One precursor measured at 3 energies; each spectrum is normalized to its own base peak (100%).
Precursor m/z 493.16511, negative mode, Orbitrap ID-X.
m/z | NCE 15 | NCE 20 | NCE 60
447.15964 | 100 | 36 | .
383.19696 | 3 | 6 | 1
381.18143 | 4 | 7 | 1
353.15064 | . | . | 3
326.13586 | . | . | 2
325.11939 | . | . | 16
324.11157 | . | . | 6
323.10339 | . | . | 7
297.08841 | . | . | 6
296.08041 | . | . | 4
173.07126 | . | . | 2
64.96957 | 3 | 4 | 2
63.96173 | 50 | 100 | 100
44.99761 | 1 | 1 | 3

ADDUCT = [M+HCOO]-
FORMULA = C22H28N2O6S
SMILES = CCOc1cc(C(=O)Nc2ccc(N3CCCS3(=O)=O)cc2)cc(OCC)c1OCC
